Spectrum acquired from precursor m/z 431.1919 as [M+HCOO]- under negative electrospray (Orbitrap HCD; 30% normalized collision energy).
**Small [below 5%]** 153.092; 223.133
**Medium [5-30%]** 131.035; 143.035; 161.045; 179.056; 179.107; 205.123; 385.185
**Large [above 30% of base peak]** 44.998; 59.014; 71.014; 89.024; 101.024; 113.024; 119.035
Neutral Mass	386.1941
Precursor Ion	C20H31O10-
Fragments	89.024 C3H5O3-, 59.014 C2H3O2-, 44.998 CHO2-
Diagnostic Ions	113.024 = hexuronic-acid or hexose ring fragment, 59.014 = acetate or sugar cross-ring ion
Formula	C19H30O8
Rdbe	5
Class	Fatty Acyls / Fatty acyl glycosides
Np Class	Terpenoids; Apocarotenoids
Groups	ketone, alcohol, glycoside
Smiles	CC1=CC(=O)CC(C)(C)C1C=CC(CO)OC1OC(CO)C(O)C(O)C1O
